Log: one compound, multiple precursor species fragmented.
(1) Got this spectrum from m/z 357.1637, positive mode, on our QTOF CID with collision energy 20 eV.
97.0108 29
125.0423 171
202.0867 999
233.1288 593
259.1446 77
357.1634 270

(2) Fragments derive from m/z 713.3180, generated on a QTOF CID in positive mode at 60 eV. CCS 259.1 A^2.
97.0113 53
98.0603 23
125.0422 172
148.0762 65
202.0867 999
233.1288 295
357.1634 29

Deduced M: 356.1564 from 357.1637 as [M+H]+, 356.1554 from 713.3180 as [2M+H]+.
Elemental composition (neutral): C20H24N2O2S
Formula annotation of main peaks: from the [M+H]+ precursor, 259.1446 C15H19N2O2+, 233.1288 C13H17N2O2+, 202.0867 C12H12NO2+, 125.0423 C7H9S+
Identify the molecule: N-methyl-4-[(2-oxopyrrolidin-1-yl)methyl]-N-[1-(thiophen-3-yl)propan-2-yl]benzamide
Top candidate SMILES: CC(Cc1ccsc1)N(C)C(=O)c1ccc(CN2CCCC2=O)cc1
